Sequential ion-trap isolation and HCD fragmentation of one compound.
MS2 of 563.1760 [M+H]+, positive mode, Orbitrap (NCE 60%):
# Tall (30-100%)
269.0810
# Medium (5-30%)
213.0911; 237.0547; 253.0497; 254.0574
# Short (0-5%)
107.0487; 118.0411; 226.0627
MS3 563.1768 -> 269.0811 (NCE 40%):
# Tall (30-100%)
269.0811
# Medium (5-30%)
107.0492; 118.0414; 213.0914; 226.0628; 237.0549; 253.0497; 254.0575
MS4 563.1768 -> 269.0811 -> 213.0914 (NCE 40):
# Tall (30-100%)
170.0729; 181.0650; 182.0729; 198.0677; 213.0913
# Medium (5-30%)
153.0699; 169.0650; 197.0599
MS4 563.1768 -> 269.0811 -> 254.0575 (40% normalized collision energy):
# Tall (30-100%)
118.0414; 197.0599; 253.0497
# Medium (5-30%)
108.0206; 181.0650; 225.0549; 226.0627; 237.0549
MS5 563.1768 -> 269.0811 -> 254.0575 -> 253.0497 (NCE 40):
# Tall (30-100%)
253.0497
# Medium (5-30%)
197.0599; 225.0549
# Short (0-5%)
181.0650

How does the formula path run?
C27H31O13+ -(C11H18O9)-> C16H13O4+ -(C2O2)-> C14H13O2+
C27H31O13+ -(C11H18O9)-> C16H13O4+ -(CH3)-> C15H10O4+ -(H)-> C15H9O4+
formula: C27H30O13
name: 4'-Methoxy-7-[6-O-D-apio-beta-D-furanosyl-beta-D-glucopyranosyloxy]isoflavone
smiles: COc1ccc(-c2coc3cc(OC4OC(COC5OCC(O)(CO)C5O)C(O)C(O)C4O)ccc3c2=O)cc1
reported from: Glycosmis pentaphylla
